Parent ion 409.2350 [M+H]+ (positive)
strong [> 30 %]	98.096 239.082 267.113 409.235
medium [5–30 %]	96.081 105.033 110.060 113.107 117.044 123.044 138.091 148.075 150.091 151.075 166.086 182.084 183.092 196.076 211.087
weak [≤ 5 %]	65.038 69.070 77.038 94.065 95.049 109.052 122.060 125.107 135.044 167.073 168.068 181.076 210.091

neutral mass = 408.2274
formula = C22H28N6O2
groups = secondary amine; benzene ring; piperidine
smiles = CCOc1cc(CNCC2CCNCC2)ccc1Oc1nnnn1-c1ccccc1
name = N-{3-ethoxy-4-[(1-phenyl-1H-tetraazol-5-yl)oxy]benzyl}-N-(4-piperidinylmethyl)amine
instrument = Orbitrap ID-X, MSn scans merged into one pseudo-MS2
collision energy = stepped or merged NCE 20/30/40/60
